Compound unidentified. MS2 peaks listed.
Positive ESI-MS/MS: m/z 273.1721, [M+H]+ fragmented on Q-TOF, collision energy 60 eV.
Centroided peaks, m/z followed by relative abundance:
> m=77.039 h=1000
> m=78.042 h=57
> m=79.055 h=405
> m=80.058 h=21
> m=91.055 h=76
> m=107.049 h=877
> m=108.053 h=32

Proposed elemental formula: C15H20N4O
Candidate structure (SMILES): CC(C)Oc1ccccc1CN1CC(n2ccnn2)C1
